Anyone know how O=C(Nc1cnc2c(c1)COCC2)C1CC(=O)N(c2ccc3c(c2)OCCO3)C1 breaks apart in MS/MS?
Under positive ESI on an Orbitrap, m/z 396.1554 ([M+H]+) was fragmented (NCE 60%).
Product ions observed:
(136.0520 6%) <C8H8O2+> | (151.0867 5%) <C8H11N2O+> | (152.0707 3%) <C8H10NO2+> | (164.0706 67%) <C9H10NO2+> | (175.0867 17%) <C10H11N2O+> | (203.0816 12%) <C11H11N2O2+> | (205.0972 100%) <C11H13N2O2+> | (215.0817 4%) <C12H11N2O2+> | (233.0923 9%) <C12H13N2O3+> | (245.0922 2%) <C13H13N2O3+>
